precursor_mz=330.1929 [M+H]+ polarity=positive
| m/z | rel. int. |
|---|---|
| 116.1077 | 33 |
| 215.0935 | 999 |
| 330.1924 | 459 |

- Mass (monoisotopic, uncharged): 329.1852
- Composition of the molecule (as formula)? C17H23N5O2
- Loss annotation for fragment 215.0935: C6H13NO
- Can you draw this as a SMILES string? Cc1cc(C)n(-c2ccc(NC(=O)N3CCCC(O)C3C)cn2)n1
- Instrument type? Bruker timsTOF Pro 2
- Energy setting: 20 eV
- CCS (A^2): 187.3
